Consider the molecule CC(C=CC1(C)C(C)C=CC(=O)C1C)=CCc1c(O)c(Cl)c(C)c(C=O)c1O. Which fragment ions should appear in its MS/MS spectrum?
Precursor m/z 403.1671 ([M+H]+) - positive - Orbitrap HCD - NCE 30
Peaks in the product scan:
(163.039, 85) "C9H7O3+"|(199.016, 999) "C9H8ClO3+"
(239.047, 56) "C12H12ClO3+"
